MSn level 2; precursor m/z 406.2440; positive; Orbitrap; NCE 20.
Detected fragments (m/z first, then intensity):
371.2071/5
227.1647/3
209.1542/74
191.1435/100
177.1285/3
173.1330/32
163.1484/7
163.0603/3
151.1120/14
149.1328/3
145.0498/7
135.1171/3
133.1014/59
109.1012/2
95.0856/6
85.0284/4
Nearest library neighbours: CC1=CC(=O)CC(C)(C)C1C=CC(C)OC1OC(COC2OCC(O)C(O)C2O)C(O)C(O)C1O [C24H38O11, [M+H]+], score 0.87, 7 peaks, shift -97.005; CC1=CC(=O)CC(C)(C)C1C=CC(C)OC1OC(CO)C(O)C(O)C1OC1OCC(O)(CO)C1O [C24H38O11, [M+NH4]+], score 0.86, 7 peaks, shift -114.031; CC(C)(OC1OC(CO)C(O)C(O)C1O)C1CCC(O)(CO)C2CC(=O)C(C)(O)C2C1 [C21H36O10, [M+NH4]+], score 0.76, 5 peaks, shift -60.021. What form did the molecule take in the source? [M+NH4]+. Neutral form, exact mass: 388.2097. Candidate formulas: C12H32N6O6S (-0.6 ppm), C19H32O8 (+1.2 ppm), C19H31F2N2O2P (+2.7 ppm), C13H33N4O7P (+3.8 ppm); 34 CHNOPSFCl formulas within 5 ppm. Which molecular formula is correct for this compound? C19H32O8. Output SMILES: CC(=O)CCC1=C(C)C(OC2OC(CO)C(O)C(O)C2O)C(O)CC1(C)C.
